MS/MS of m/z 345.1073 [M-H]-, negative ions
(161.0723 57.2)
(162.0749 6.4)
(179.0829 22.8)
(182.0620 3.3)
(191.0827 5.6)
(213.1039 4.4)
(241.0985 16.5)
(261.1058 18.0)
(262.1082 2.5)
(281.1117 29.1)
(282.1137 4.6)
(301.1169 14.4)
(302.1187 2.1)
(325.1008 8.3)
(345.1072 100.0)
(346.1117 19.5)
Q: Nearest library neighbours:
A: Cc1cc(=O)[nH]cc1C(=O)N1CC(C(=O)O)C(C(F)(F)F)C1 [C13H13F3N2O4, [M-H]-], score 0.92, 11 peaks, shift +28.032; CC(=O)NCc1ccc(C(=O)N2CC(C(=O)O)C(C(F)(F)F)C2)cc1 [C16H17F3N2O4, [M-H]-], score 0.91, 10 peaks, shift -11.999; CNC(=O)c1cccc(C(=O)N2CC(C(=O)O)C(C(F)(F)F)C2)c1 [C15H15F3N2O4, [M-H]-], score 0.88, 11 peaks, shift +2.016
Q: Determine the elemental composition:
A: C15H17F3N2O4
Q: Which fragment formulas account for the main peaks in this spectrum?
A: 325.1008 C15H15F2N2O4-; 301.1169 C14H16F3N2O2-; 241.0985 C14H13N2O2-; 179.0829 C9H11N2O2-; 161.0723 C9H9N2O-
Q: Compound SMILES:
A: C1(C(F)(F)F)CN(C(=O)c2cc(O)nc(C(C)C)c2)CC1C(=O)O
Q: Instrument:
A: Bruker timsTOF Pro 2
Q: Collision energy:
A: 20 eV
Q: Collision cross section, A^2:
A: 174.8
